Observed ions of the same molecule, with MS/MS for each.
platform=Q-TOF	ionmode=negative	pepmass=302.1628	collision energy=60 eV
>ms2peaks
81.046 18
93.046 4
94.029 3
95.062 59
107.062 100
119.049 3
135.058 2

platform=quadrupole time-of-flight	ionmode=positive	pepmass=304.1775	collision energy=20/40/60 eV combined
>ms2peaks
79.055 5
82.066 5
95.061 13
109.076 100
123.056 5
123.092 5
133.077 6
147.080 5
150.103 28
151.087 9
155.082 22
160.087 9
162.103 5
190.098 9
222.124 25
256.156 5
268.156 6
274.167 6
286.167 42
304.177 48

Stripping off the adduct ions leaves 303.1701 from 302.1628 as [M-H]-, 303.1702 from 304.1775 as [M+H]+.
Question: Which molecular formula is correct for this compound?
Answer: C15H21N5O2
Question: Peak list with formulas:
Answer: from the [M-H]- precursor, 107.062 C6H7N2-, 95.062 C5H7N2-, 94.029 C5H4NO-, 93.046 C5H5N2-, 81.046 C4H5N2-
Question: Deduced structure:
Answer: Cc1cc(C)n(CC(=O)NC2CCOC2c2ccnn2C)n1
